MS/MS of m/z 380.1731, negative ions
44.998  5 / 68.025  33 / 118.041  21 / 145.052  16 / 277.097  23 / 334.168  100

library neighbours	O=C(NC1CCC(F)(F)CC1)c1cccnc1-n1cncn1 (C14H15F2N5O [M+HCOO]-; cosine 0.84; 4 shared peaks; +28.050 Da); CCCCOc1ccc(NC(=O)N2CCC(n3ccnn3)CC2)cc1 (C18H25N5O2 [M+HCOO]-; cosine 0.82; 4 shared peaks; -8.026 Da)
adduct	[M+HCOO]-
formula	C19H21N5O
neutral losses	CH2O2 (formic acid from the adduct) to 334.168
groups	amide, benzene ring, pyridine
smiles	CC(C)(C)C(NC(=O)c1ccnc(-n2cncn2)c1)c1ccccc1
instrument	Orbitrap ID-X, MSn scans merged into one pseudo-MS2
collision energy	NCE 15/20/40/60 merged
